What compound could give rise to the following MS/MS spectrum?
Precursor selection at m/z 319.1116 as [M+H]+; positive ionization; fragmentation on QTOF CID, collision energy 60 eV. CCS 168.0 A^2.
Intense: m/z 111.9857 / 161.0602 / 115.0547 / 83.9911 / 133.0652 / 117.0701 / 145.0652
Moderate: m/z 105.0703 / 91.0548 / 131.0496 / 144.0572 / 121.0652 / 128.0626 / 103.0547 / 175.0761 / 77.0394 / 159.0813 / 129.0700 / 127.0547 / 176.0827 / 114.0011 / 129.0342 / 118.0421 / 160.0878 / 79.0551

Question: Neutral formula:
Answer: C16H18N2O3S
Question: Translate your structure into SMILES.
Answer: COc1cc(CC2CN(C(=O)c3cscn3)C2)cc(OC)c1
